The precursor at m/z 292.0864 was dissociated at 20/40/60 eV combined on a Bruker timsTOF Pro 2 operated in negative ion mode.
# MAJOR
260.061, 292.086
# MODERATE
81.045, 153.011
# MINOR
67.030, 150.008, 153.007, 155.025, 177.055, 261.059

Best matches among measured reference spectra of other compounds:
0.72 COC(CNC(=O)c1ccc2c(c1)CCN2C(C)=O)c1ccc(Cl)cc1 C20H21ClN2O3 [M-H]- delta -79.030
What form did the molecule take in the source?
[M-H]-
What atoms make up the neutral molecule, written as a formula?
C14H16ClN3O2
What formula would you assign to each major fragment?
260.061 C13H11ClN3O-; 153.011 C8H6ClO-; 81.045 C4H5N2-; 67.030 C3H3N2-
Identify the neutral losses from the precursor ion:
CH4O (methanol) to 260.061
Identify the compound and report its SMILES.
COC(CNC(=O)c1cncn1C)c1ccc(Cl)cc1
